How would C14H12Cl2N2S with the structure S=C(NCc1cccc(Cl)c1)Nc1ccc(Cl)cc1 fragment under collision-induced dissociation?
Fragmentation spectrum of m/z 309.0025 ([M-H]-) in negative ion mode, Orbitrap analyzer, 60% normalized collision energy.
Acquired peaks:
strong (>30%): 126.0109 [C6H5ClN-]
medium (5-30%): 57.9751 [CNS-] 136.0220 [C7H6NS-] 150.0108 164.0166 181.9827 [C8H5ClNS-]
weak (<5%): 45.9753 135.9952 146.0064 [C8H4NS-] 151.0062 180.9748 [C8H4ClNS-]
